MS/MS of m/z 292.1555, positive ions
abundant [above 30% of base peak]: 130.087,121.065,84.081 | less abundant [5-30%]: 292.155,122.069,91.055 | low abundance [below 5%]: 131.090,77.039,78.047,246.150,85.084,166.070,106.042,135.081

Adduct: [M+H]+
Candidate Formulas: C9H21N7O2S (+1.6 ppm), C16H21NO4 (+4.0 ppm), C14H18FN5O (-4.5 ppm), C11H22ClN5O2 (+6.9 ppm), C9H18FN7O3 (+9.3 ppm); 17 CHNOPSFCl formulas within 10 ppm
Formula: C16H21NO4
Fragments: 130.087 C6H12NO2+; 121.065 C8H9O+; 91.055 C7H7+; 84.081 C5H10N+; 78.047 C6H6+; 77.039 C6H5+
Groups: carboxylic acid, amide, methoxy, benzene ring, piperidine
Smiles: COc1ccc(CCC(=O)N2CCCCC2C(=O)O)cc1
Instrument: Bruker timsTOF Pro 2
Collision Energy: 20/40/60 eV combined
